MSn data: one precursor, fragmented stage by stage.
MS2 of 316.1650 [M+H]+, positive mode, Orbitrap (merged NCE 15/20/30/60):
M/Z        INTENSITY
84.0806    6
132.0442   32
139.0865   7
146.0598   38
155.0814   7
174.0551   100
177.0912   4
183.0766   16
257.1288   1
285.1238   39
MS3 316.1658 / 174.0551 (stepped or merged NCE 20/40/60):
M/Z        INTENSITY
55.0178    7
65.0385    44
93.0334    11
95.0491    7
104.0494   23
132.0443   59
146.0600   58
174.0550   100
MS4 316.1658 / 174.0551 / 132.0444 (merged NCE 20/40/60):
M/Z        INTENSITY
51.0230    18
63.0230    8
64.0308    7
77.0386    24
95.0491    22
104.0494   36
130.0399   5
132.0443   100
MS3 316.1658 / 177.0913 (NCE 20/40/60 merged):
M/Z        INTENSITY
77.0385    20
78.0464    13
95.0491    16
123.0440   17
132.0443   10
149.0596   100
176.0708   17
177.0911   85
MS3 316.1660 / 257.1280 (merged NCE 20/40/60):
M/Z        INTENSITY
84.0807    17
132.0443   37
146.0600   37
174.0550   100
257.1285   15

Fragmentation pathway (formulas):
C17H22N3O3+, minus C7H14N2O gives C10H8NO2+, minus C2H2O gives C8H6NO+
C17H22N3O3+, minus C2H5NO gives C15H17N2O2+
- Give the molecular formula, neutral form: C17H21N3O3
- What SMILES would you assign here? CNC(=O)C1CCCCN1C(=O)CCc1nc2ccccc2o1
